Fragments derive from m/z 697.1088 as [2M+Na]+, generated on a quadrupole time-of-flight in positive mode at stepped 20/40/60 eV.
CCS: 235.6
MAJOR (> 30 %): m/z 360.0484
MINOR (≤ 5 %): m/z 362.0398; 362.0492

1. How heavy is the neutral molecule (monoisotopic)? 337.0596
2. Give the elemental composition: C13H14F3NO4S
